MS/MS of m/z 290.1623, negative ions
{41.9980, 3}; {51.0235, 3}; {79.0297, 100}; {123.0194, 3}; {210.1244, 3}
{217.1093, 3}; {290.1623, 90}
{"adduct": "[M-H]-", "formula": "C14H21N5O2", "fragments": "79.0297 C4H3N2-, 51.0235 C4H3-", "rdbe": "7", "smiles": "CN(C)C(=O)CN1CCC(NC(=O)c2ccnnc2)CC1", "instrument": "Orbitrap ID-X", "collision_energy": "merged NCE 20/30/60"}
